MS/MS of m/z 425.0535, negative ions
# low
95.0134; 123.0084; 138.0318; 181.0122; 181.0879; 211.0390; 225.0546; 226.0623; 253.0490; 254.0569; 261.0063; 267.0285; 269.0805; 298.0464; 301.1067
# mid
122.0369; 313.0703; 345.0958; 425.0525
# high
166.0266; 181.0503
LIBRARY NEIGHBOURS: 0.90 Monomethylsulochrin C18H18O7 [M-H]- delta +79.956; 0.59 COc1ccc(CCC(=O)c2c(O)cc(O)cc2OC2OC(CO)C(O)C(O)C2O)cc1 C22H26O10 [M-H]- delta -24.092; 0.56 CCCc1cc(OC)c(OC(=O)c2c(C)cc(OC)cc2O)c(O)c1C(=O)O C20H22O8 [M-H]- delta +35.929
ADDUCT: [M-H]-
NEUTRAL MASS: 426.0621
CANDIDATE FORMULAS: C13H12F2N10OS2 (+0.6 ppm), C14H26Cl2FO5PS (+1.9 ppm), C18H18O10S (-3.0 ppm), C17H12Cl2N10 (-3.7 ppm), C17H10F4N4O5 (+4.8 ppm); 165 CHNOPSFCl formulas within 5 ppm
FORMULA: C18H18O10S
PRECURSOR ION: C18H17O10S-
FRAGMENTS: 345.0958 C18H17O7-; 313.0703 C17H13O6-; 181.0503 C9H9O4-
NEUTRAL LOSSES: O3S (sulfur trioxide) to 345.0958
CLASS: Benzenoids > Benzene and substituted derivatives > Benzophenones
GROUPS: ester, ketone, phenol, methoxy, sulfate ester, benzene ring
SMILES: COC(=O)c1cc(OS(=O)(=O)O)cc(OC)c1C(=O)c1c(O)cc(C)cc1OC
INSTRUMENT: Orbitrap ID-X
COLLISION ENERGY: NCE 20/30/60 merged
